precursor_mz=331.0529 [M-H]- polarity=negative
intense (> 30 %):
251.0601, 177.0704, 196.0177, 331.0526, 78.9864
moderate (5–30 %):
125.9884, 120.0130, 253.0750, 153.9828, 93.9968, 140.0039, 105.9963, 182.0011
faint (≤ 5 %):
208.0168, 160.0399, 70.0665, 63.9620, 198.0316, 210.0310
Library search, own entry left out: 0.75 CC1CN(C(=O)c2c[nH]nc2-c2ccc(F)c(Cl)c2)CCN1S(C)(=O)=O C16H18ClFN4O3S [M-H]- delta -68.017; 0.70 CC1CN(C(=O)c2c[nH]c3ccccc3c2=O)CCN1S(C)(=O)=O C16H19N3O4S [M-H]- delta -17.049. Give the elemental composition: C13H17ClN2O4S. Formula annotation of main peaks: 251.0601 C12H12ClN2O2-, 196.0177 C9H7ClNO2-, 177.0704 C6H13N2O2S-. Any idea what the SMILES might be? CS(=O)(=O)N1CCCN(C(=O)c2ccc(O)c(Cl)c2)CC1. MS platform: Bruker timsTOF Pro 2. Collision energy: 40 eV. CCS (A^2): 175.5.
